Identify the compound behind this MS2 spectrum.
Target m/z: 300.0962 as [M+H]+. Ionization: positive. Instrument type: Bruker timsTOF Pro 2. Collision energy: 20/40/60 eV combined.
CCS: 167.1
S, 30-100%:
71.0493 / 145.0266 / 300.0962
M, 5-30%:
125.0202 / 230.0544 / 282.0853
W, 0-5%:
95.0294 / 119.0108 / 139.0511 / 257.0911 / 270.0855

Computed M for [M+H]+: 300.0962 - 1.0073 = 299.0889
Formula: C13H12F3N3O2, +2.5 ppm, RDBE 8 (one of 37 candidates at 10 ppm).
How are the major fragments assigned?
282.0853 C13H11F3N3O+, loss of water (H2O)
230.0544 C9H7F3N3O+, loss of C4H6O
145.0266 C7H4F3+, loss of C6H9N3O2
139.0511 C6H7N2O2+, loss of C7H6F3N
125.0202 C7H3F2+, loss of C6H10FN3O2
71.0493 C4H7O+, loss of C9H6F3N3O
Suggested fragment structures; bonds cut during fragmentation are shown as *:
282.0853 *CCCC(*)c1nnc(NCc2cc(F)c(F)c(F)c2)o1
230.0544 *c1nnc(NCc2cc(F)c(F)c(F)c2)o1
145.0266 *Cc1cc(F)c(F)c(F)c1
139.0511 *c1nnc(C2CCCO2)o1
The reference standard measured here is 5-(oxolan-2-yl)-N-[(3,4,5-trifluorophenyl)methyl]-1,3,4-oxadiazol-2-amine, C13H12F3N3O2, c1(NCc2cc(F)c(F)c(F)c2)nnc(C2CCCO2)o1.
Can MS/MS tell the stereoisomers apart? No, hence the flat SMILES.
